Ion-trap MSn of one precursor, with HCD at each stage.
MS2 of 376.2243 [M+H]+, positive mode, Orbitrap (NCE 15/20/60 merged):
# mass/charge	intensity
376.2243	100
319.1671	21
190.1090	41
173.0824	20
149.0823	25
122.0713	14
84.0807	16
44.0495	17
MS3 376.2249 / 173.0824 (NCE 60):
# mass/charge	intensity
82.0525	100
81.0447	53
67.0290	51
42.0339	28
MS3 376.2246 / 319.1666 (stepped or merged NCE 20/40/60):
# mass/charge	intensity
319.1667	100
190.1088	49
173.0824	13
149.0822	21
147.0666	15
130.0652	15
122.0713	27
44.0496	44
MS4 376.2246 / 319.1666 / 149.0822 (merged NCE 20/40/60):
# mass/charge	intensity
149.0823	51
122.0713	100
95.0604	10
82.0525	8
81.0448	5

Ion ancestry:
C21H26N7+, minus C12H17N3 gives C9H9N4+
C21H26N7+, minus C3H7N gives C18H19N6+
1. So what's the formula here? C21H25N7
2. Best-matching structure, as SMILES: Cc1cc(Nc2cc(N3CCN(C)CC3)nc(C=Cc3ccccc3)n2)n[nH]1
